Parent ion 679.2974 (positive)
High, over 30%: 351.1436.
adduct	[2M+Na]+
formula	C17H20N4O3
fragments	351.1436 C17H20N4NaO3+
instrument	Bruker timsTOF Pro 2
collision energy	stepped 20/40/60 eV
ccs	249.9
